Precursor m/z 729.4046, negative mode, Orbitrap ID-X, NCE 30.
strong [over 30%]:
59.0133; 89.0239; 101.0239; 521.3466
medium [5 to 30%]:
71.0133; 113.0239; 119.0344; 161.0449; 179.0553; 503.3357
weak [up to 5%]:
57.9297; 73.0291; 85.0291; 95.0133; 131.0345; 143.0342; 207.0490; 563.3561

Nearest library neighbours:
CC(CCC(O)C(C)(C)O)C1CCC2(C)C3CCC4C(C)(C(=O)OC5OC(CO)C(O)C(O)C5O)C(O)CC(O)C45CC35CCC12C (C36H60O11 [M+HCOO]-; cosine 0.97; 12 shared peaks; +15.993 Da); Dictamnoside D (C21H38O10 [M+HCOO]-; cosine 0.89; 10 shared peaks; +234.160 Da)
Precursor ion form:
[M+HCOO]-
Which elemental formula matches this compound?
C36H60O12
What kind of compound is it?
Prenol lipids / Terpene glycosides
Substructure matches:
ester; alcohol; glycoside; steroid-type tetracycle
Structure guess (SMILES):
CC(CC(O)C(O)C(C)(C)O)C1CCC2(C)C3CCC4C(C)(C(=O)OC5OC(CO)C(O)C(O)C5O)C(O)CC(O)C45CC35CCC12C
